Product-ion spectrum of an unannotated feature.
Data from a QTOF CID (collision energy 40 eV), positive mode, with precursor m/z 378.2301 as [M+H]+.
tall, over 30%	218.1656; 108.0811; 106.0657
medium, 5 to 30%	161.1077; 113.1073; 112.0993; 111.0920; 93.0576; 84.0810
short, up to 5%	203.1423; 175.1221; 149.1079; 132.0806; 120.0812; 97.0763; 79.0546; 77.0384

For [M+H]+ the neutral molecule weighs 378.2301 - 1.0073 = 377.2228.
Formula: C22H27N5O, +3.3 ppm, RDBE 12 (one of 32 candidates at 10 ppm).
Peak-by-peak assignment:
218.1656 C13H20N3+, loss of C9H8N2O
161.1077 C10H13N2+, loss of C12H15N3O
113.1073 C6H13N2+, loss of C16H15N3O
112.0993 C6H12N2+, loss of C16H16N3O
108.0811 C7H10N+, loss of C15H18N4O
106.0657 C7H8N+, loss of C15H20N4O
84.0810 C5H10N+, loss of C17H18N4O
Which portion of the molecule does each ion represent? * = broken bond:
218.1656 *C(C)N1CCN(Cc2cccnc2C)CC1
113.1073 *C(C)N1CCN(*)CC1
112.0993 *C(C)N1CCN(*)CC1
108.0811 *Cc1cccnc1C
Spectrum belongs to 1-{1-[3-(4-methylphenyl)-1,2,4-oxadiazol-5-yl]ethyl}-4-[(2-methylpyridin-3-yl)methyl]piperazine (C22H27N5O); structure given as Cc1ccc(-c2noc(C(C)N3CCN(Cc4cccnc4C)CC3)n2)cc1.
